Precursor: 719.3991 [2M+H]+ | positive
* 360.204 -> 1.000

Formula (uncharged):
C18H25N5O3
What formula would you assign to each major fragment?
360.204 C18H26N5O3+
Ring/double-bond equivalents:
9
Instrument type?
Bruker timsTOF Pro 2
CE:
20 eV
CCS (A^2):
267.9
